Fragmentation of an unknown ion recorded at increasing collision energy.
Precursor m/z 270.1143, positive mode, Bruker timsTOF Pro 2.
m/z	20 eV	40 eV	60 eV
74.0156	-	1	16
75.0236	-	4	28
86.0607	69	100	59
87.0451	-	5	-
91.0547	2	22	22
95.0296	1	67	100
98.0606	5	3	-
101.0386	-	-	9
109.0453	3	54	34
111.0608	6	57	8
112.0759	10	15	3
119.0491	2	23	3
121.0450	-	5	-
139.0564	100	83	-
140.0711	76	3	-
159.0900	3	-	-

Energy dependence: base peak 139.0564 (C8H8FO+) at low CE -> 95.0296 (C6H4F+) at high CE.
adduct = [M+H]+
fragments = 140.0711 C7H10NO2+; 139.0564 C8H8FO+; 119.0491 C8H7O+; 112.0759 C6H10NO+; 111.0608 C7H8F+; 109.0453 C7H6F+; 95.0296 C6H4F+; 91.0547 C7H7+
formula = C13H16FNO4
name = 4-[2-(4-fluorophenoxy)propanamido]butanoic acid
smiles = CC(Oc1ccc(F)cc1)C(=O)NCCCC(=O)O
